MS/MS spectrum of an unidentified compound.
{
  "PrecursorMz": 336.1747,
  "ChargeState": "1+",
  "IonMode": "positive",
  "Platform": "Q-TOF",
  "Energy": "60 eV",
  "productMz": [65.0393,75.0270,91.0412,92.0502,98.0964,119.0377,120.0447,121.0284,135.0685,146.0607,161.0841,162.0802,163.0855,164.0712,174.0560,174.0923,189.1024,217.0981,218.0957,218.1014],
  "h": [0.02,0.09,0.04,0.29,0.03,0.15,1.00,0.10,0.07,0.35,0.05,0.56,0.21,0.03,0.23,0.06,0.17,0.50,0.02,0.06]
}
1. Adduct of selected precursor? [M+H]+
2. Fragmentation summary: 217.0981 C12H13N2O2+; 162.0802 C9H10N2O+; 120.0447 C7H6NO+
3. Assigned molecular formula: C17H25N3O2S
4. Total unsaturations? 7
5. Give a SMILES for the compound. CSC(C)C(=O)Nc1ccc(C(=O)NCCN2CCCC2)cc1
